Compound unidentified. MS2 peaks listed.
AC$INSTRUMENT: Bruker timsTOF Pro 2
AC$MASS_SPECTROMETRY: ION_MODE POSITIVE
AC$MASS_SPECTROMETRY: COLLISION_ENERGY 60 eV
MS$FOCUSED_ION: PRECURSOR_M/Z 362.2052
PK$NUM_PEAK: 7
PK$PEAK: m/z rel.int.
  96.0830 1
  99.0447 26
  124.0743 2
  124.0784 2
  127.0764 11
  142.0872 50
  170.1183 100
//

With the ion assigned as [M+Na]+, the free molecule has mass 362.2052 - 22.9892 = 339.2160.
formula_candidates=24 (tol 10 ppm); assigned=C17H29N3O4; error=+0.5 ppm; rdbe=5
Interpreting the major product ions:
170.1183 C9H16NO2+, loss of C8H13N2NaO2
142.0872 C7H12NO2+, loss of C10H17N2NaO2
127.0764 C7H11O2+, loss of C10H18N3NaO2
99.0447 C5H7O2+, loss of C12H22N3NaO2
What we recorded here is ethyl 1-{2-[(cyclohexylcarbamoyl)amino]-2-oxoethyl}piperidine-3-carboxylate, with formula C17H29N3O4 and SMILES CCOC(=O)C1CCCN(CC(=O)NC(=O)NC2CCCCC2)C1.
